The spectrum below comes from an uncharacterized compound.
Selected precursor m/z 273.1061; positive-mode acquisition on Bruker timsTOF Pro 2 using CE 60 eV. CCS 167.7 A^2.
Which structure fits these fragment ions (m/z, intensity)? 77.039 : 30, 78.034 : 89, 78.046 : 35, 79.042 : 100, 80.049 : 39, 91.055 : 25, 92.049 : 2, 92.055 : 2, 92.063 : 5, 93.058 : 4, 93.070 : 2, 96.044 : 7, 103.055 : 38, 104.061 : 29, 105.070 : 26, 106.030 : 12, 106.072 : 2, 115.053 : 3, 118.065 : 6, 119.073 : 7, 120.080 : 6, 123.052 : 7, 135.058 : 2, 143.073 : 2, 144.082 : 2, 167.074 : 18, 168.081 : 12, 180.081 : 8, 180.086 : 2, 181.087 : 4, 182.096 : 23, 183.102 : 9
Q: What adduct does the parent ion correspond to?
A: [M+H]+
Q: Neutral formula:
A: C15H16N2OS
Q: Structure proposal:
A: CSCc1cccc(CNC(=O)c2ccncc2)c1
